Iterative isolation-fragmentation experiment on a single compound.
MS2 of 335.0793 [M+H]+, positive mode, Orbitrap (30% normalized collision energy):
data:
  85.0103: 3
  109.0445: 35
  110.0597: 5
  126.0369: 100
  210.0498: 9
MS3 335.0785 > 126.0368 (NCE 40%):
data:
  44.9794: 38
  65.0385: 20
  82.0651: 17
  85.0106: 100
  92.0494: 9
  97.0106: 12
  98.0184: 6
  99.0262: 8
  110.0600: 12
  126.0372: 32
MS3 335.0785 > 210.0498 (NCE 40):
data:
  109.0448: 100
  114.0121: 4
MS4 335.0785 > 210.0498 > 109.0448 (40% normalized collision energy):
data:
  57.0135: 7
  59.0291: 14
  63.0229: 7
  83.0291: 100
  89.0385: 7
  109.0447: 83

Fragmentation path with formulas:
C15H16FN4S2+ -(C9H8FN3S)-> C6H8NS+
C15H16FN4S2+ -(C6H7NS)-> C9H9FN3S+ -(C2H3N3S)-> C7H6F+
Formula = C15H15FN4S2
Name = 3-[(2-fluorobenzyl)sulfanyl]-N-[(3-methylthiophen-2-yl)methyl]-4H-1,2,4-triazol-4-amine
Smiles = Cc1ccsc1CNn1cnnc1SCc1ccccc1F
